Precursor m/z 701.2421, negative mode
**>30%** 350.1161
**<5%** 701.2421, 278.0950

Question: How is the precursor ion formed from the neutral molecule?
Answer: [2M-H]-
Question: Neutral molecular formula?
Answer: C18H22ClNO4
Question: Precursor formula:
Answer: C36H43Cl2N2O8-
Question: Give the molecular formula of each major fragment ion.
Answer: 350.1161 C18H21ClNO4-
Question: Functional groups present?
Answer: carboxylic acid; amide; benzene ring; aryl chloride
Question: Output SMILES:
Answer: OC(=O)CCN(C(=O)C1CC1c1cccc(Cl)c1)C1CCOCC1
Question: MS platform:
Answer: Bruker timsTOF Pro 2
Question: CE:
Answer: 20 eV
Question: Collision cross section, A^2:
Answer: 266.4
